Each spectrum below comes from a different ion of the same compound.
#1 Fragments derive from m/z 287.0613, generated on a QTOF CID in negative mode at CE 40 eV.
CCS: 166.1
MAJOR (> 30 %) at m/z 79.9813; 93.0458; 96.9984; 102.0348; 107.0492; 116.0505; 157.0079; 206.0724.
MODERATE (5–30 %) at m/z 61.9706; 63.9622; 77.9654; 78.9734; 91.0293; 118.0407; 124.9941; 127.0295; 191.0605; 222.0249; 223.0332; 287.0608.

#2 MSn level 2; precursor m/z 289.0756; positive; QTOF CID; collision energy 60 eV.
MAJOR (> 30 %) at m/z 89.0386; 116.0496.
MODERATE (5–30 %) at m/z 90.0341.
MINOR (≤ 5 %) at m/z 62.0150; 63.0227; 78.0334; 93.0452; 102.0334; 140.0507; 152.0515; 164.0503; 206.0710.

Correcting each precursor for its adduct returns 288.0686 from 287.0613 as [M-H]-, 288.0683 from 289.0756 as [M+H]+.
Chemical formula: C13H12N4O2S. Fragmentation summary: from the [M-H]- precursor, 206.0724 C13H8N3-; 116.0505 C8H6N-; 96.9984 C4H3NS-; 93.0458 C5H5N2-; 79.9813 H2NO2S-. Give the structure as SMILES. N#Cc1ccc(CNc2ncccc2S(N)(=O)=O)cc1.
